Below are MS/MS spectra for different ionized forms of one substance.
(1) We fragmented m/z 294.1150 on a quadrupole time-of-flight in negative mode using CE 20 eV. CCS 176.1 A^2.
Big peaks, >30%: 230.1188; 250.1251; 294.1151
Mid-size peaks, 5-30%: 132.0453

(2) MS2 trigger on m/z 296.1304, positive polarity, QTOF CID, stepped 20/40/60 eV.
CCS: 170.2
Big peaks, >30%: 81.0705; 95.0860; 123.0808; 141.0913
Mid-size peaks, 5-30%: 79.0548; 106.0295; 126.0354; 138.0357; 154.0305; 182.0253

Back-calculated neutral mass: 295.1223 from 294.1150 as [M-H]-, 295.1231 from 296.1304 as [M+H]+.
formula: C15H18FNO4
fragments: from the [M+H]+ precursor, 141.0913 C8H13O2+; 123.0808 C8H11O+; 95.0860 C7H11+; 81.0705 C6H9+; 79.0548 C6H7+
smiles: CC1CCC(CCC(=O)Nc2ccc(C(=O)O)cc2F)O1
